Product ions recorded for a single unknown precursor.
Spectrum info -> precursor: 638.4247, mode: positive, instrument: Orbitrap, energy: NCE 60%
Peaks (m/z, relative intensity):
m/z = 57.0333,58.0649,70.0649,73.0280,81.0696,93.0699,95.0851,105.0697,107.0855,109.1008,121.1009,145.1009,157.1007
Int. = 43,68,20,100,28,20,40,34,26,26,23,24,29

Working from [M+NH4]+: M = 638.4247 - 18.0338 = 620.3909 Da.
5 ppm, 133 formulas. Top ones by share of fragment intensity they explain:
C36H57FO5S -0.3 ppm, 100%
C32H48N10O3 -0.3 ppm, 100%
C32H56N6O2S2 +0.4 ppm, 100%
C35H56O9 -2.5 ppm, 100%
Result: C35H56O9 (-2.5 ppm, RDBE 8). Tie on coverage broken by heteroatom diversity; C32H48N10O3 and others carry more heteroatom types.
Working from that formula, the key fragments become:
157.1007 C12H13+, loss of C23H47NO9
145.1009 C11H13+, loss of C24H47NO9
109.1008 C8H13+, loss of C27H47NO9
107.0855 C8H11+, loss of C27H49NO9
105.0697 C8H9+, loss of C27H51NO9
95.0851 C7H11+, loss of C28H49NO9
81.0696 C6H9+, loss of C29H51NO9
73.0280 C3H5O2+, loss of C32H55NO7
57.0333 C3H5O+, loss of C32H55NO8
Substructures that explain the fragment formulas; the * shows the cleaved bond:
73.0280 *CC(O)C(*)O
57.0333 *C(C)(C)O
Likely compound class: Lipids and lipid-like molecules > Steroids and steroid derivatives > Steroidal glycosides
Answer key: Cimigenol 3-O-beta-D-xylopyranoside (C35H56O9); SMILES CC1CC2OC3(OC2C(C)(C)O)C1C1(C)CCC24CC25CCC(OC2OCC(O)C(O)C2O)C(C)(C)C5CCC4C1(C)C3O
